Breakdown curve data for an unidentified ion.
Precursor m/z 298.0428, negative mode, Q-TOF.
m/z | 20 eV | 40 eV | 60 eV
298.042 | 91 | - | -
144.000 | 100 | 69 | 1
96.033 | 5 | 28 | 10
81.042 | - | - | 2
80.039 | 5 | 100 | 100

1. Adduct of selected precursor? [M-H]-
2. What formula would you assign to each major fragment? 80.039 C4H4N2-
3. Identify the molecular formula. C12H14ClN3O2S
4. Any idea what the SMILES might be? Cc1ccc(N(C)S(=O)(=O)c2cn[nH]c2C)cc1Cl
